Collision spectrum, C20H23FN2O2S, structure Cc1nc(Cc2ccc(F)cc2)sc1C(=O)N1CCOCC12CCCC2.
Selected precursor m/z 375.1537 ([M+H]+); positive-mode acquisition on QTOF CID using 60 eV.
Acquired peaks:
70.9951/16%
72.0031/16%
79.0547/13%
81.0701/23%
109.0455/63%
112.0224/100%
125.0302/16%
140.0171/15%
153.0180/23%
207.0513/12%
221.0679/11%
234.0397/16%
